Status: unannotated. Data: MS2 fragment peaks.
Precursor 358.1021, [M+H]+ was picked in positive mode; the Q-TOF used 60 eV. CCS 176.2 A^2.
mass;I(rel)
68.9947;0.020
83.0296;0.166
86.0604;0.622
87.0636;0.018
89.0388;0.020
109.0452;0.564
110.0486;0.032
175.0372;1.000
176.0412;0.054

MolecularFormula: C15H14F3N3O4
Structure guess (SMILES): c1c(CC(=O)N2CCOCC2c2ncon2)cccc1OC(F)(F)F
